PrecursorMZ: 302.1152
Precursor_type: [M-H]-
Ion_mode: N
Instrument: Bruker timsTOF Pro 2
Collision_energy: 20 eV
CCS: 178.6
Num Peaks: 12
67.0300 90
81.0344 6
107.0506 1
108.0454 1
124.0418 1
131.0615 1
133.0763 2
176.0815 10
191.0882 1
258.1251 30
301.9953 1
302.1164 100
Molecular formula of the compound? C15H17N3O4. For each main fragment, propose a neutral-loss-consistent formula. 258.1251 C14H16N3O2-; 176.0815 C9H10N3O-; 67.0300 C3H3N2-. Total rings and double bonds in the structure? 9. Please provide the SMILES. Cc1ccoc1C(=O)N1CCCC(n2cc(C(=O)O)cn2)C1.
